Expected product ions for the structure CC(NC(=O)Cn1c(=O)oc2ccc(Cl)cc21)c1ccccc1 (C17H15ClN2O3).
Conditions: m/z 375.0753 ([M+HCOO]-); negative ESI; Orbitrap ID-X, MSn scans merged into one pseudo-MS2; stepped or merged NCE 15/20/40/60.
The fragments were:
ABUNDANT (above 30% of base peak)	154.0064 [C7H5ClNO-] 182.0012 [C8H5ClNO2-] 329.0696 [C17H14ClN2O3-]
LESS ABUNDANT (5-30%)	44.9977 68.0254 167.9857 [C7H3ClNO2-] 180.0095
LOW ABUNDANCE (below 5%)	82.0297 [C4H4NO-] 117.0221 126.0115 [C6H5ClN-] 126.0671 144.0329 [C8H4N2O-] 151.9908 [C7H3ClNO-]
